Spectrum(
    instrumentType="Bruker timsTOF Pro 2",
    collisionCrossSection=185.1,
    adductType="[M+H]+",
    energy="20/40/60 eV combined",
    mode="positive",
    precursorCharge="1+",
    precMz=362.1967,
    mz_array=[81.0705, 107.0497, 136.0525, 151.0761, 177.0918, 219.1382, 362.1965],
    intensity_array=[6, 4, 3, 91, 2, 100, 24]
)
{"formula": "C20H27NO5", "smiles": "COc1ccc(C2(C(=O)N3CCC(C(=O)O)C3)CCCCC2)cc1OC"}
